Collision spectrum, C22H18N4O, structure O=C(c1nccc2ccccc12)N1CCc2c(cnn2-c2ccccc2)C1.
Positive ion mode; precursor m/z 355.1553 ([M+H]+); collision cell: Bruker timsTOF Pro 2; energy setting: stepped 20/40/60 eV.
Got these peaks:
101.0389[44];128.0505[964] "C9H6N+";129.0580[106] "C9H7N+";146.0609[39];166.0664[54] "C12H8N+";167.0732[54] "C12H9N+";168.0696[59] "C11H8N2+";171.0927[174] "C11H11N2+";181.0769[49] "C12H9N2+";182.0848[130] "C12H10N2+";183.0925[644] "C12H11N2+";185.0718[179] "C11H9N2O+";355.1553[1000] "C22H19N4O+"
CCS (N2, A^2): 188.4
